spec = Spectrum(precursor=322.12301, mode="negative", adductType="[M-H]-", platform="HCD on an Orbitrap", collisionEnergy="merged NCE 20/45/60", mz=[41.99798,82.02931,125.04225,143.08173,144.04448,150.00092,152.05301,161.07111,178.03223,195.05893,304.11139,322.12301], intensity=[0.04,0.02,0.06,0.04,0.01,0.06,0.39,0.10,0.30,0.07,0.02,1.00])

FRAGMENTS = 195.05893 C9H11N2OS-, 178.03223 C9H8NOS-, 152.05301 C8H10NS-, 150.00092 C7H4NOS-, 41.99798 CNO-
DIAGNOSTIC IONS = 41.99798 = cyanate
FORMULA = C15H21N3O3S
RDBE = 7
GROUPS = amide; tertiary amine; morpholine; thiophene
SMILES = NC(=O)c1c(NC(=O)CN2CCOCC2)sc2c1CCCC2
